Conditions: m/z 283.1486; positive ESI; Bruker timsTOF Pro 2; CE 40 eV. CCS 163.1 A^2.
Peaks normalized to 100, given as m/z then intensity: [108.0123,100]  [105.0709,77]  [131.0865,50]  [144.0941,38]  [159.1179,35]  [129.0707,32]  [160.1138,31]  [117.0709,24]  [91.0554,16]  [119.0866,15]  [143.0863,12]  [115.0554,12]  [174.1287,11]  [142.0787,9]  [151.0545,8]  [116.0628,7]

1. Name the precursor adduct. [M+H]+
2. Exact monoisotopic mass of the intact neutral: 282.1402
3. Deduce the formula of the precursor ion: C14H23N2O2S+
4. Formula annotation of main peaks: 159.1179 C12H15+, 144.0941 C11H12+, 131.0865 C10H11+, 108.0123 C2H6NO2S+, 105.0709 C8H9+
5. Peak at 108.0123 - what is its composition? C2H6NO2S+
6. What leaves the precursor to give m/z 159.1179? C2H8N2O2S
7. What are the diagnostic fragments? 91.0554 = benzyl/tropylium
8. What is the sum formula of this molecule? C14H22N2O2S
9. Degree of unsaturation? 5
10. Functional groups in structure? sulfonamide, benzene ring, pyrrolidine
11. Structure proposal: O=S(=O)(N(C)C)N1CC(c2ccccc2C)CC1C
